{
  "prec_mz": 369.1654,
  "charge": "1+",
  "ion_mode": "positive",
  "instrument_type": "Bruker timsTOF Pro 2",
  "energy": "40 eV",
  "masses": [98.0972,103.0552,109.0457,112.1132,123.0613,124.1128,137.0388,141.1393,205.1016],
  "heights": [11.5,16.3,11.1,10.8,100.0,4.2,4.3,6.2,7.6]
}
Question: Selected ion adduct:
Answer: [M+H]+
Question: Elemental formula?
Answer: C18H25FN2O3S
Question: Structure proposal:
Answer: CC(CC(=O)N1CC(S(=O)(=O)NC2CCCC2)C1)c1ccccc1F
Question: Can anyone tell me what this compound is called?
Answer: N-cyclopentyl-1-[3-(2-fluorophenyl)butanoyl]azetidine-3-sulfonamide
